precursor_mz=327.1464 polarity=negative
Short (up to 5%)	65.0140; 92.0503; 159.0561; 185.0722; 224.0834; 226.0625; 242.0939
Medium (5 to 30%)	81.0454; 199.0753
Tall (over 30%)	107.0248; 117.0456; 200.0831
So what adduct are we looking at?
[M-H]-
MONOISOTOPIC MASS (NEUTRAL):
328.1535
Which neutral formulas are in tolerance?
C17H20N4O3 (+0.4 ppm), C15H22F2N4S (+1.1 ppm), C9H24N6O5S (+2.4 ppm), C12H21ClN8O (+3.0 ppm), C12H29ClN4S2 (+4.4 ppm); 22 CHNOPSFCl formulas within 5 ppm
Deduce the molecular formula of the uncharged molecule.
C17H20N4O3
Deduced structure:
Cc1cc(=O)nc(-c2ccc(NC(=O)CC3COCCN3)cc2)[nH]1
Instrument:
Orbitrap ID-X
Which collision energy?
60% (normalized)
